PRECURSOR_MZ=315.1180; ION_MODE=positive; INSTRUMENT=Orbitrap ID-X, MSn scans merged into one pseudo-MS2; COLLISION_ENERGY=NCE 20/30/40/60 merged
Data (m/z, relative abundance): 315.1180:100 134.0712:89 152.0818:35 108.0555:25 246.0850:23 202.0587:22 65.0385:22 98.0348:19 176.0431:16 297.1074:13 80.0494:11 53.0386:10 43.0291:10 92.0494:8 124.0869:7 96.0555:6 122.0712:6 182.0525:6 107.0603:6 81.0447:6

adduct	[M+H]+
formula	C12H13F3N6O
precursor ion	C12H14F3N6O+
rdbe	8
smiles	FC(F)(F)c1ccnc(NCC2CCC(c3ncn[nH]3)O2)n1
name	N-{[(2R,5S)-5-(1H-1,2,4-triazol-5-yl)oxolan-2-yl]methyl}-4-(trifluoromethyl)pyrimidin-2-amine
